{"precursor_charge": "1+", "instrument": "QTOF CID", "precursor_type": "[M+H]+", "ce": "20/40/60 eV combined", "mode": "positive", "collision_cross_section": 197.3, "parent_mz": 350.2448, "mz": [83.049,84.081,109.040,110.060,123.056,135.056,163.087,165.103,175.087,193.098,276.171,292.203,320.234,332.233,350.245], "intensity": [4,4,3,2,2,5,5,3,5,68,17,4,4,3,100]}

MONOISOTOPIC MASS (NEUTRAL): 349.2365. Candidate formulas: C19H31N3O3 (+2.8 ppm), C19H31F4N (-5.0 ppm), C12H28FN9O2 (+7.2 ppm), C19H34ClF2N (+7.8 ppm); 17 CHNOPSFCl formulas within 10 ppm. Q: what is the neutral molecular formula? C19H31N3O3. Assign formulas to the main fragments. 276.171 C15H22N3O2+, 193.098 C10H13N2O2+, 175.087 C10H11N2O+. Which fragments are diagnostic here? 84.081 = tetrahydropyridinium (piperidine type). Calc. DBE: 6. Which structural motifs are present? amide; piperidine; pyrazole. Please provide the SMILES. CC(C)COC1CCN(C(=O)c2cc(C3CCOCC3)nn2C)CC1.
